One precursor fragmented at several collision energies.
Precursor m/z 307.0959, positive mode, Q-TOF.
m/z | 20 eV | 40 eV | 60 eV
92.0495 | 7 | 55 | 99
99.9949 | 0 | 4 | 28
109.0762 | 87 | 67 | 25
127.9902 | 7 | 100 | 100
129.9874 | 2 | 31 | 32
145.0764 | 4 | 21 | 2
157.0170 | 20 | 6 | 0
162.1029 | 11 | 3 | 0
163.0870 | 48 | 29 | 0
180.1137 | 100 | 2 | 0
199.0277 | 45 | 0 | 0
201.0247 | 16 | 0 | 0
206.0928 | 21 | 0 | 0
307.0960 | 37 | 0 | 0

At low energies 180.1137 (C9H14N3O+) dominates the spectrum; 127.9902 (C5H3ClNO+) does so at high energies.
Precursor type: [M+H]+
Peak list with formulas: 206.0928 C10H12N3O2+, 199.0277 C8H8ClN2O2+, 180.1137 C9H14N3O+, 163.0870 C9H11N2O+, 162.1029 C9H12N3+, 157.0170 C6H6ClN2O+, 145.0764 C9H9N2+, 127.9902 C5H3ClNO+
Deduce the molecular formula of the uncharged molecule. C14H15ClN4O2
Structure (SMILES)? O=C(CCNC(=O)c1cc(Cl)c[nH]1)NCc1ccccn1
